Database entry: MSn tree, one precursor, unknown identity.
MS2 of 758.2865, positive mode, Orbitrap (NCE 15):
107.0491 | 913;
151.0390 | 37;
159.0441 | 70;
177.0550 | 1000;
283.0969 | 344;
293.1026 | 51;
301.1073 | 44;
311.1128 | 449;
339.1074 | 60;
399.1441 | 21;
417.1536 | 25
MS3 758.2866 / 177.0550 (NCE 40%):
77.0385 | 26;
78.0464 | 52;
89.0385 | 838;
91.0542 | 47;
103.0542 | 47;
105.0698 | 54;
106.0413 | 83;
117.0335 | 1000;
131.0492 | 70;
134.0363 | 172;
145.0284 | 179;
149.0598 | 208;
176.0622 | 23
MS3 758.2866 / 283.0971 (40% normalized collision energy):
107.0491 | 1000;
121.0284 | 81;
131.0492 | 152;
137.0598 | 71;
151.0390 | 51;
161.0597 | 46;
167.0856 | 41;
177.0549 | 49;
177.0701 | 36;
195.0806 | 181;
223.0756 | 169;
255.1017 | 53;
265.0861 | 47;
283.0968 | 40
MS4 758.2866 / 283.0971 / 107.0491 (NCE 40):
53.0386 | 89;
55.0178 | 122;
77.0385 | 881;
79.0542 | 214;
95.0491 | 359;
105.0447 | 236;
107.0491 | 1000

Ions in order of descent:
C34H48NO18+, minus C24H39NO15 gives C10H9O3+
Question: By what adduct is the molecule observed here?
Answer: [M+NH4]+
Question: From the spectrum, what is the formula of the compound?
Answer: C34H44O18
Question: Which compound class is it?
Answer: Carbohydrates and carbohydrate conjugates
Question: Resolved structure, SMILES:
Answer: COc1cc(C=CC(=O)OC(C)(C)C(OC2OC(CO)C(O)C(O)C2O)C(=O)OCc2ccc(OC3OC(CO)C(O)C(O)C3O)cc2)ccc1O
